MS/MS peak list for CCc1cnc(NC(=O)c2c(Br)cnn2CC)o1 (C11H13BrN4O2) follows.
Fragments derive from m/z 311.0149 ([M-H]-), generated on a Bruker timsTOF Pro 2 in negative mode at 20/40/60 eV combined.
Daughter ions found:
Mz = np.array([78.918,116.922,144.940,145.961,172.972,311.014])
rel = np.array([56,10,100,19,66,64])
